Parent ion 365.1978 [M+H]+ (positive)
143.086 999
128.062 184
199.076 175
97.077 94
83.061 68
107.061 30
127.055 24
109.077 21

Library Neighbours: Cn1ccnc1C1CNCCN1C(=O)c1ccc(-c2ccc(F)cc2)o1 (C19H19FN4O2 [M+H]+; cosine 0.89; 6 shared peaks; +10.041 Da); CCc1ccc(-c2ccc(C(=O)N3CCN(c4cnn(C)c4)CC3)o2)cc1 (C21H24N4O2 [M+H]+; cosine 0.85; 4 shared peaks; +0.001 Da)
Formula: C21H24N4O2
Fragments: 199.076 C13H11O2+; 143.086 C11H11+; 128.062 C10H8+
Groups: amide; secondary amine; benzene ring; piperazine; furan; imidazole
Smiles: CCc1ccc(-c2ccc(C(=O)N3CCNCC3c3nccn3C)o2)cc1
Instrument: Bruker timsTOF Pro 2
Collision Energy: 60 eV
Ccs: 196.4
